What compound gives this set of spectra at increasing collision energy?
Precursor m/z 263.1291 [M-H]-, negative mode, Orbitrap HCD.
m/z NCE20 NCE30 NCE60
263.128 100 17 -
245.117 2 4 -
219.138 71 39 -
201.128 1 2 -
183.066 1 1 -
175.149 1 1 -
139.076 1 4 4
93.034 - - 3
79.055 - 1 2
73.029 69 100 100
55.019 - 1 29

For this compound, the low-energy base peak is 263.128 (C15H19O4-) and the high-energy base peak is 73.029 (C3H5O2-).
Fragments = 219.138 C14H19O2-, 73.029 C3H5O2-, 55.019 C3H3O-
Formula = C15H20O4
Class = Terpene lactones
Smiles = CC1=CC2OC(=O)C(C)C2CCC(C(=O)O)=CCC1
